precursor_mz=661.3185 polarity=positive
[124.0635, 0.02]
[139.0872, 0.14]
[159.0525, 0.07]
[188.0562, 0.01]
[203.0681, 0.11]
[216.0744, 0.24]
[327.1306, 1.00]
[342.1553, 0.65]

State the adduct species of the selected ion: [2M+Na]+. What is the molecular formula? C15H21N5O3. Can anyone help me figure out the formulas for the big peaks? 216.0744 C9H11N3NaO2+, 159.0525 C7H8N2NaO+, 139.0872 C7H11N2O+. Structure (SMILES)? COc1c(CNC(=O)c2nn3c(c2C)OCCC3)c(C)nn1C. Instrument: Bruker timsTOF Pro 2. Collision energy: 60 eV. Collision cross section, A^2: 254.3.
